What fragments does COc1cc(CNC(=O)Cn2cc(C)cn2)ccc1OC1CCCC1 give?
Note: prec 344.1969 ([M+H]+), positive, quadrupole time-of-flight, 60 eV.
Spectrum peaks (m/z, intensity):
| m/z | rel. int. |
|---|---|
| 137.060 | 100 |
| 122.037 | 73 |
| 103.054 | 5 |
| 94.042 | 54 |
| 91.055 | 3 |
| 83.085 | 2 |
| 79.054 | 3 |
| 77.038 | 6 |
| 66.047 | 4 |
